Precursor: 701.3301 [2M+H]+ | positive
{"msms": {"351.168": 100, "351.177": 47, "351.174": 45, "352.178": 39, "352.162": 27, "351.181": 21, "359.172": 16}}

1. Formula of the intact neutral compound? C21H22N2O3
2. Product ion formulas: 351.168 C21H23N2O3+
3. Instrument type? Bruker timsTOF Pro 2
4. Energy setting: 20 eV
